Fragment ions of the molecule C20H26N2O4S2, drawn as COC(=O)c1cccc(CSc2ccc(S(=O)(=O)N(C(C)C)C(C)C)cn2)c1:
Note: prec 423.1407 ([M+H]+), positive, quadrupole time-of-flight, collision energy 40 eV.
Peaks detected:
abundant, above 30% of base peak at m/z 149.0603.
less abundant, 5-30% at m/z 91.0543 / 119.0496 / 228.0481 / 349.0672 / 391.1143.
low abundance, below 5% at m/z 200.0528 / 292.0104 / 330.1394.
